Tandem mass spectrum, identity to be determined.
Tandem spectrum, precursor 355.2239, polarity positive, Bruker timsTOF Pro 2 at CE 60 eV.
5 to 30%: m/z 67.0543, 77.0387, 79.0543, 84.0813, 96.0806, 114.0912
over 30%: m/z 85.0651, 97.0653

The [M+H]+ assignment implies a neutral mass of 355.2239 - 1.0073 = 354.2166 Da.
Accurate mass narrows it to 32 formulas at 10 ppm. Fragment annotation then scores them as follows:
C19H26N6O -0.5 ppm, 100%
C18H30N2O5 +3.3 ppm, 100%
C16H27FN6O2 -3.8 ppm, 100%
C17H31N4O2P -5.2 ppm, 100%
Coverage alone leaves C18H30N2O5 and C19H26N6O tied. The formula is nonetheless C18H30N2O5 (+3.3 ppm, RDBE 5).
Peak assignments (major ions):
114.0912 C6H12NO+, loss of C12H19NO4
97.0653 C6H9O+, loss of C12H22N2O4
96.0806 C6H10N+, loss of C12H21NO5
85.0651 C5H9O+, loss of C13H22N2O4
84.0813 C5H10N+, loss of C13H21NO5
79.0543 C6H7+, loss of C12H24N2O5
77.0387 C6H5+, loss of C12H26N2O5
67.0543 C5H7+, loss of C13H24N2O5
Candidate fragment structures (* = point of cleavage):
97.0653 *CC1(*)CCOCC1
The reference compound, O=C(NCC1(NC(=O)C2CCCCO2)CCOCC1)C1CCCCO1, has the formula C18H30N2O5.
